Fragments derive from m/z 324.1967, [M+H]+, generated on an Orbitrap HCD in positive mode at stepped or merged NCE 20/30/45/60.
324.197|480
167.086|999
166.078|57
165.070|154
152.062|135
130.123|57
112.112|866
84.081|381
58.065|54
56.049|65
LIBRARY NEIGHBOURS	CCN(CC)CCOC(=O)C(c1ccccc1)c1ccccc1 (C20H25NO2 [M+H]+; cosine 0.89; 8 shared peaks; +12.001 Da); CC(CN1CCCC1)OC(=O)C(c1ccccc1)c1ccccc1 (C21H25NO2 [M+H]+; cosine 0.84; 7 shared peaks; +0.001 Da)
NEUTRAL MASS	323.1885
FORMULA	C21H25NO2
SMILES	CCN1CCCC(OC(=O)C(c2ccccc2)c2ccccc2)C1
NAME	piperidolate
